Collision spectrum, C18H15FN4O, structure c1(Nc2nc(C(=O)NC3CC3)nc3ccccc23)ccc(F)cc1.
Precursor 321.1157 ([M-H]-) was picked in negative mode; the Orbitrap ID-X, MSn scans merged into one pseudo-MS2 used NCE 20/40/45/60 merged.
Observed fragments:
110.0412 [0.22][C6H5FN-] 117.0458 [0.26] 135.0364 [0.08] 142.0410 [0.03][C8H4N3-] 209.0519 [0.08] 211.0675 [0.28] 238.0784 [1.00][C14H9FN3-] 321.1145 [0.33][C18H14FN4O-]
